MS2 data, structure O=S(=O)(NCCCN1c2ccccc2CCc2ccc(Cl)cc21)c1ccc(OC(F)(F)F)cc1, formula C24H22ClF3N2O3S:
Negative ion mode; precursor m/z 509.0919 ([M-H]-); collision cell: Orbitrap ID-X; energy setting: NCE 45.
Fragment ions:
(84.990,3)
(224.983,5)
(228.058,100)
(239.994,2)
(509.093,4)
